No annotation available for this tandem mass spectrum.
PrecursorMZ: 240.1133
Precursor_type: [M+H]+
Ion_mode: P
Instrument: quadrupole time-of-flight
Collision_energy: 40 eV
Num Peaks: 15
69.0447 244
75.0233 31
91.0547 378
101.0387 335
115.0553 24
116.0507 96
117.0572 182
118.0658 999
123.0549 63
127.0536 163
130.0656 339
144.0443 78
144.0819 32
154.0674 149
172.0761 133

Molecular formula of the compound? C14H13N3O. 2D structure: C#Cc1cccc(NC(=O)CCn2cccn2)c1.
